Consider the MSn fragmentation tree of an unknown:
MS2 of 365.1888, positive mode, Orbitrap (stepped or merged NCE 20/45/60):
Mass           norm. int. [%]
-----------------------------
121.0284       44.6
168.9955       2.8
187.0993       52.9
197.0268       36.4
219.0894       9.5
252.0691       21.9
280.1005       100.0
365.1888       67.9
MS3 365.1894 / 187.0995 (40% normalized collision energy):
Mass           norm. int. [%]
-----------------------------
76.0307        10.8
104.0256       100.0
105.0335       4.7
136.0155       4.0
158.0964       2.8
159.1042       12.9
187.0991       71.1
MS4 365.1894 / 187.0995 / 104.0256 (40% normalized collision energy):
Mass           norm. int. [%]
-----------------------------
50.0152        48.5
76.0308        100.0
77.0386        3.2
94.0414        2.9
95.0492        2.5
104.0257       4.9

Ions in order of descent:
C19H29N2O3S+, minus C7H16NO2S gives C12H13NO+, minus C5H9N gives C7H4O+
adduct: [M+H]+
formula: C19H28N2O3S
smiles: C(C1CCCN1C(=O)c1ccc(S(=O)(=O)CC)cc1)N1CCCCC1
